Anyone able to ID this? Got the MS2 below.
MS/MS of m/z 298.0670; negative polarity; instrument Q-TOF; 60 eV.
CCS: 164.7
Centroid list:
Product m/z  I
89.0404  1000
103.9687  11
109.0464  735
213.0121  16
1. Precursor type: [M-H]-
2. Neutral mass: 299.0740
3. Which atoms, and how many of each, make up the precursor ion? C12H13FN3O3S-
4. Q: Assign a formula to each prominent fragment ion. 109.0464 C7H6F-
5. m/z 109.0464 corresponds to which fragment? C7H6F-
6. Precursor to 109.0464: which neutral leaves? C5H7N3O3S
7. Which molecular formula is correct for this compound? C12H14FN3O3S
8. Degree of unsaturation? 7
9. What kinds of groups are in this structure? sulfonamide, benzene ring, aryl fluoride
10. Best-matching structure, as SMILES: c1(C)c(F)cccc1S(=O)(=O)Nc1noc(C(C)C)n1
11. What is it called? 3-fluoro-2-methyl-N-[5-(propan-2-yl)-1,2,4-oxadiazol-3-yl]benzene-1-sulfonamide
